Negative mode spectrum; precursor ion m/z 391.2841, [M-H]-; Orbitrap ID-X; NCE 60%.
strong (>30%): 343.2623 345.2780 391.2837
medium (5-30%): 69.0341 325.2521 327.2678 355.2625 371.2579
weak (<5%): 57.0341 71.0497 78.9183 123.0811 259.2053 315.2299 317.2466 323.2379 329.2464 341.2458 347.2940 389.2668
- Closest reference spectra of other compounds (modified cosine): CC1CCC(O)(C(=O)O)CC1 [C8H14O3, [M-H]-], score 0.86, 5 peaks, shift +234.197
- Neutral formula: C24H40O4
- Which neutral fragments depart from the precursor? CH2O2 (formic acid (or H2O + CO)) to 345.2780
- Compound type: Lipids and lipid-like molecules > Steroids and steroid derivatives > Bile acids, alcohols and derivatives
- Proper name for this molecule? Deoxycholic acid
- Report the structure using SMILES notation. C(C)(CCC(=O)O)C1CCC2C3CCC4CC(O)CCC4(C)C3CC(O)C12C
- Has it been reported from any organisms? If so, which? Homo sapiens
